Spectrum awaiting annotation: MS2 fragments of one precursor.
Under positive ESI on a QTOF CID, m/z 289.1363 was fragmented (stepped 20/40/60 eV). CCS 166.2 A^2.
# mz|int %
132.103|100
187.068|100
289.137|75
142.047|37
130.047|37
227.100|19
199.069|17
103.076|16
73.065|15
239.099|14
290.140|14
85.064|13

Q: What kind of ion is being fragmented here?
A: [M+H]+
Q: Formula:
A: C13H18F2N2O3
Q: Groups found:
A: amide, alcohol, methoxy, secondary amine, benzene ring, aryl fluoride
Q: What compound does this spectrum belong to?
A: N-(2,4-difluorophenyl)-2-[(1-hydroxy-3-methoxy-2-methylpropan-2-yl)amino]acetamide
Q: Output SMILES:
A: N(C(=O)CNC(C)(CO)COC)c1ccc(F)cc1F
